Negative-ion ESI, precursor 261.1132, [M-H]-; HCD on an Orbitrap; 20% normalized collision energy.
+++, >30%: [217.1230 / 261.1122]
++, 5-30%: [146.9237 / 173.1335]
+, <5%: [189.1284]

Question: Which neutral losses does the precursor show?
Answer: CO2 (carbon dioxide) to 217.1230
Question: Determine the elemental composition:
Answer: C15H18O4
Question: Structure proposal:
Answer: C=C1C(=O)OCC2C(C(=O)O)=CC3CC(C)(C)CC132
Question: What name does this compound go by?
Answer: pentalenolactone E
